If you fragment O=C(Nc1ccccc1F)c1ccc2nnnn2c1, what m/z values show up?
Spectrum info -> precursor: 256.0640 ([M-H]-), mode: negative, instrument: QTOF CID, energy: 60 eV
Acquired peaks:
intense (>30%): [89.015,91.030,116.025]
moderate (5-30%): [64.019,65.014,90.025,90.036,110.040,142.042]
faint (<5%): [64.021,65.015,65.998,90.022,118.031,165.045]
CCS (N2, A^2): 152.0
